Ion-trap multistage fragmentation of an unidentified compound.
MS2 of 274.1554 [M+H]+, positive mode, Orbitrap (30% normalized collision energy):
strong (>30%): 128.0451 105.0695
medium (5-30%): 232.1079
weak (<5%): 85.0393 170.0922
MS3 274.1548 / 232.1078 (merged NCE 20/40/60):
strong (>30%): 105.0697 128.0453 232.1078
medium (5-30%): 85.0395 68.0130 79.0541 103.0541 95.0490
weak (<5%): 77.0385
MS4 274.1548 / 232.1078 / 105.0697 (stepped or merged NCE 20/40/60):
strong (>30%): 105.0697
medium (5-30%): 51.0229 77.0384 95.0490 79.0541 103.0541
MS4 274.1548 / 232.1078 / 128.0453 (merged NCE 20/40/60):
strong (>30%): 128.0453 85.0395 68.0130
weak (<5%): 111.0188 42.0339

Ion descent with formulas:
C15H20N3O2+, minus C3H6 gives C12H14N3O2+, minus C4H5N3O2 gives C8H9+
C15H20N3O2+, minus C3H6 gives C12H14N3O2+, minus C8H8 gives C4H6N3O2+
{"formula": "C15H19N3O2", "smiles": "CC(Nc1cc(=O)n(C(C)C)c(=O)[nH]1)c1ccccc1", "name": "Mavacamten"}
